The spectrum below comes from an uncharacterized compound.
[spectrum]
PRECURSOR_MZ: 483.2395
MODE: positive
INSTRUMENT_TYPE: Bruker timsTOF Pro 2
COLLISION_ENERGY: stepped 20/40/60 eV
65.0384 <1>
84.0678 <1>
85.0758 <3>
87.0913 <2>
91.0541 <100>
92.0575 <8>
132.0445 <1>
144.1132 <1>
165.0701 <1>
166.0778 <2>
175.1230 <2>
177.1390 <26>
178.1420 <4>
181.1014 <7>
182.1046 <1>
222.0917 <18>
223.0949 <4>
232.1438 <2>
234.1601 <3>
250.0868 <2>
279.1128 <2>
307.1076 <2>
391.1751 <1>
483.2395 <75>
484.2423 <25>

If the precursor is [M+H]+, then M = 483.2395 - 1.0073 = 482.2322 Da.
Candidates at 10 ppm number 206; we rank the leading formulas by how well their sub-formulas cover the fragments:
C22H30N10OS -0.5 ppm, 89%
C29H30N4O3 +0.9 ppm, 89%
C26H31FN4O4 -1.5 ppm, 89%
C19H28F2N10O3 +1.7 ppm, 88%
Rather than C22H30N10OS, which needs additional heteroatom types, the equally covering C29H30N4O3 is selected (+0.9 ppm, RDBE 17).
Working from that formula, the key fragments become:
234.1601 C13H20N3O+, loss of C16H11NO2
222.0917 C15H12NO+, loss of C14H19N3O2
177.1390 C11H17N2+, loss of C18H14N2O3
91.0541 C7H7+, loss of C22H24N4O3; benzyl/tropylium
So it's c1cccc(CN2C(=O)c3ccccc3C2C(=O)NCC(=O)N2CCN(Cc3ccccc3)CC2)c1, which fits C29H30N4O3.
Isomers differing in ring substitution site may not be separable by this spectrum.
